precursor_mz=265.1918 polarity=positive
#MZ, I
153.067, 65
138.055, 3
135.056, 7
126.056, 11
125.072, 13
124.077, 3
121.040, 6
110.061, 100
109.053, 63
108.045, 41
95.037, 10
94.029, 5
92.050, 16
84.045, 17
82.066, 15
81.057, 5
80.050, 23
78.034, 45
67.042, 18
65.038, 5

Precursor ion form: [M+H]+. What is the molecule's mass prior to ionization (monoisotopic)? 264.1838. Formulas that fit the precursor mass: C8H24N8S (+0.2 ppm), C15H24N2O2 (+2.8 ppm), C8H21FN8O (+8.7 ppm); 8 CHNOPSFCl formulas within 10 ppm. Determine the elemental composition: C15H24N2O2. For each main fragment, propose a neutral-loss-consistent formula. 153.067 C7H9N2O2+; 110.061 C6H8NO+; 109.053 C6H7NO+. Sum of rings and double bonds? 5. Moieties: amide, pyridine. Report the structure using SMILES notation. CCC(C)N(C(=O)c1ccn(C)c(=O)c1)C(C)CC. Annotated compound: N,N-bis(butan-2-yl)-1-methyl-2-oxo-1,2-dihydropyridine-4-carboxamide. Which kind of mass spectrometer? Bruker timsTOF Pro 2. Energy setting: 60 eV. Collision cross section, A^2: 167.7.
